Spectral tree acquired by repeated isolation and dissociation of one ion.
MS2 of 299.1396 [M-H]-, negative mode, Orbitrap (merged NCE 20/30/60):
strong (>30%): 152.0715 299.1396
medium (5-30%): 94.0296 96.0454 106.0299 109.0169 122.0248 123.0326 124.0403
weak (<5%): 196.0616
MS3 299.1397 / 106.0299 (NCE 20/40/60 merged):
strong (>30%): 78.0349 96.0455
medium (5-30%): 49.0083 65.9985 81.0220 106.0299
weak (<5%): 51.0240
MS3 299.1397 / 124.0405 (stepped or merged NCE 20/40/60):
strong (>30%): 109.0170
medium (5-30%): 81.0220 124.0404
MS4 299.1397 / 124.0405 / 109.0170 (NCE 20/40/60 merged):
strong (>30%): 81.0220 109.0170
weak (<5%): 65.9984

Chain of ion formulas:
C17H19N2O3-, minus C11H15NO2 gives C6H4NO-
C17H19N2O3-, minus C11H13NO gives C6H6NO2-, minus CH3 gives C5H3NO2-
Give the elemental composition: C17H20N2O3
Predicted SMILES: c1(=O)cc(C(=O)Nc2ccccc2CC)n(C)cc1OCC
